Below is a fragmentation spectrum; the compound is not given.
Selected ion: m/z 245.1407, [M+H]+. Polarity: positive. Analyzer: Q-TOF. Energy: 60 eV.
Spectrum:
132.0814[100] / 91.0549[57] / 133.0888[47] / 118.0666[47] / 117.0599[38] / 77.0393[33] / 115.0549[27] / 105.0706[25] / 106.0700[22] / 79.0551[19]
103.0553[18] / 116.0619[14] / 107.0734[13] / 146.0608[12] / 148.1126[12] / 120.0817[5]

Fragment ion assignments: 133.0888 C9H11N+; 132.0814 C9H10N+; 118.0666 C8H8N+; 117.0599 C8H7N+; 91.0549 C7H7+. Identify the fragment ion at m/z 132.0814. C9H10N+. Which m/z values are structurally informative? 77.0393 = phenyl. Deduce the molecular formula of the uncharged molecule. C13H16N4O. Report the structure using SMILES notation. Cc1ccc(NC(=O)C(C)n2cncn2)cc1C.
